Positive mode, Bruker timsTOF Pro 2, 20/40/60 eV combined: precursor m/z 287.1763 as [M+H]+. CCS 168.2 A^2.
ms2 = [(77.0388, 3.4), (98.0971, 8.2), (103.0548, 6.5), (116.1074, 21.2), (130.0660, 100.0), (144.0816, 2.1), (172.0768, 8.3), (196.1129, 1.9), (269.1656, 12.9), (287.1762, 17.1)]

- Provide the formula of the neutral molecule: C17H22N2O2
- Top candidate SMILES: CN(CC1CC(O)C1)C(=O)CCc1ccc2[nH]ccc2c1
